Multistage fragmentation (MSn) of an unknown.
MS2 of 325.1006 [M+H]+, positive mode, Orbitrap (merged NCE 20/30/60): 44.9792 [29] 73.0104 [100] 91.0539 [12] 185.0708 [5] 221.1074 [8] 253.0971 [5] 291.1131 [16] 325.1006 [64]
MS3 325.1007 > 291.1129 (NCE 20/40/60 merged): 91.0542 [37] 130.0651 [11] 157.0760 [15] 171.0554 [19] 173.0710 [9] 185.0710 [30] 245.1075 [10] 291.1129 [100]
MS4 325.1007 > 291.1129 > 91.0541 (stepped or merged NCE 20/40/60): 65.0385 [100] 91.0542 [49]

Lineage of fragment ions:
C18H17N2O2S+ -(H2S)-> C18H15N2O2+ -(C11H8N2O2)-> C7H7+
Formula	C18H16N2O2S
Smiles	O=C(Cn1c(=O)n(CC2CS2)c2ccccc21)c1ccccc1
